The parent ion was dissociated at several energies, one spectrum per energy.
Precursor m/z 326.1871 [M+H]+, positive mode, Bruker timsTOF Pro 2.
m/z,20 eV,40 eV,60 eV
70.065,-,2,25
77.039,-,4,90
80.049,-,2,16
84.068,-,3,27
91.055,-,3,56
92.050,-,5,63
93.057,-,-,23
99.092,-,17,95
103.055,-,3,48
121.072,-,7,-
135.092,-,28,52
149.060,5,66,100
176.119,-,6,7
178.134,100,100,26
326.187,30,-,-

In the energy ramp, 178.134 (C10H16N3+) starts as the base peak and 149.060 (C9H9O2+) ends as it.
{"formula": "C19H23N3O2", "smiles": "CCc1ccc(O)c(C(=O)N2CCN(Cc3ccccn3)CC2)c1", "name": "4-ethyl-2-{4-[(pyridin-2-yl)methyl]piperazine-1-carbonyl}phenol"}
